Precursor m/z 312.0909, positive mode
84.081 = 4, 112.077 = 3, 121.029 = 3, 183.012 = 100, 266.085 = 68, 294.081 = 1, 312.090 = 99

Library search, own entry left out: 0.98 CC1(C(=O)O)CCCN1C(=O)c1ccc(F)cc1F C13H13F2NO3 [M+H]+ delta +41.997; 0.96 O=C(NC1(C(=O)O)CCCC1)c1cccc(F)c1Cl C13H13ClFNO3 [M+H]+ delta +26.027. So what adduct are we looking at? [M+H]+. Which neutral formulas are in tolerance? C14H17NO5S (+2.8 ppm), C8H15F5N3O2P (+4.6 ppm), C7H17F3N3O5P (-7.0 ppm); 52 CHNOPSFCl formulas within 10 ppm. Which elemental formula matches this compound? C14H17NO5S. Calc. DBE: 7. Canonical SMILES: c1cc(C(=O)N2CCC(C)(C(=O)O)C2)ccc1S(C)(=O)=O. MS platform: Bruker timsTOF Pro 2. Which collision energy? 20 eV. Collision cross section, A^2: 175.5.
